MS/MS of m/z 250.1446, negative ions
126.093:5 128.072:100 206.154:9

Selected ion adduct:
[M-H]-
Formula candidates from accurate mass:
C14H21NO3 (-1.1 ppm), C7H21N7OS (-3.8 ppm), C11H22FNO4 (-5.6 ppm); 9 CHNOPSFCl formulas within 10 ppm
From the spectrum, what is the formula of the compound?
C14H21NO3
Formula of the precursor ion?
C14H20NO3-
2D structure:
O=C(O)C1CCN(C(=O)CC2=CCCCC2)CC1
Compound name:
1-[2-(cyclohex-1-en-1-yl)acetyl]piperidine-4-carboxylic acid
Instrument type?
Bruker timsTOF Pro 2
CE:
40 eV
Collision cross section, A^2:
179.2
